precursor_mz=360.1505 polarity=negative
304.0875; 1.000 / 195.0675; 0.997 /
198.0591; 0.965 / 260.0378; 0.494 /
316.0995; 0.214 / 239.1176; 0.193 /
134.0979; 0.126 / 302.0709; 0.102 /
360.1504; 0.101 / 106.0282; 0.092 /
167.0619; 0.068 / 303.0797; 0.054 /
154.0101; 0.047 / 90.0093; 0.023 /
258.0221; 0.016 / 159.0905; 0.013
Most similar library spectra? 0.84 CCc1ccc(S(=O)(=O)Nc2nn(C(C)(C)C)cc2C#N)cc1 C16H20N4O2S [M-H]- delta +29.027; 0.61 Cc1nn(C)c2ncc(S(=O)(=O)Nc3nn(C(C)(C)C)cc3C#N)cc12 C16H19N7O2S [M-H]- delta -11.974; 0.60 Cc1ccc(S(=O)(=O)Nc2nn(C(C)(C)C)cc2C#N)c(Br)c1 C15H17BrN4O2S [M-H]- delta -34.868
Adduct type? [M-H]-
What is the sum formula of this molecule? C17H23N5O2S
Putative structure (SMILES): CN(C)Cc1ccc(S(=O)(=O)Nc2nn(C(C)(C)C)cc2C#N)cc1
Which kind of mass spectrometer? Bruker timsTOF Pro 2
CE: 40 eV
Collision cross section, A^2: 192.7
